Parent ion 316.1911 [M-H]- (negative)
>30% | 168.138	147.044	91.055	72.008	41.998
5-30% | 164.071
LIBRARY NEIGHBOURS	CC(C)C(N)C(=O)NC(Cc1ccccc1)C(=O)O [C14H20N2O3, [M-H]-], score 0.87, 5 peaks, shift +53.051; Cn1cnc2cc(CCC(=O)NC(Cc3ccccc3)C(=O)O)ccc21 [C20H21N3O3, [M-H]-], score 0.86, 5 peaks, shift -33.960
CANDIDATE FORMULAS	C14H28ClN5O (+0.4 ppm), C14H27F4NO2 (+1.8 ppm), C19H27NO3 (-2.3 ppm), C12H27N7OS (-4.4 ppm); 8 CHNOPSFCl formulas within 5 ppm
FORMULA	C19H27NO3
FRAGMENTS	168.138 C10H18NO-, 164.071 C9H10NO2-, 147.044 C9H7O2-, 91.055 C7H7-, 72.008 C2H2NO2-, 41.998 CNO-
DIAGNOSTIC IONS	41.998 = cyanate
RDBE	7
GROUPS	carboxylic acid; amide; benzene ring
NAME	nateglinide
SMILES	CC(C)C1CCC(C(=O)NC(Cc2ccccc2)C(=O)O)CC1
INSTRUMENT	Orbitrap ID-X
COLLISION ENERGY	60% (normalized)
